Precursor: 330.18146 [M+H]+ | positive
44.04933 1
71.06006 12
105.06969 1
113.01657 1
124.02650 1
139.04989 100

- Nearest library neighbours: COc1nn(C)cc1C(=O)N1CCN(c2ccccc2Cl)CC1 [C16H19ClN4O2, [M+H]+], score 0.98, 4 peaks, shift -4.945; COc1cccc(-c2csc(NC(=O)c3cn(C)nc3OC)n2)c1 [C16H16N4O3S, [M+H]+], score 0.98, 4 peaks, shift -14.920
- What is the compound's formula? C18H23N3O3
- Formula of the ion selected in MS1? C18H24N3O3+
- What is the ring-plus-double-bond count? 9
- Can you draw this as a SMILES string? COc1nn(C)cc1C(=O)NCC1(c2ccccc2)CCOCC1
- Which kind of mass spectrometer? Orbitrap ID-X
- Collision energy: NCE 60%
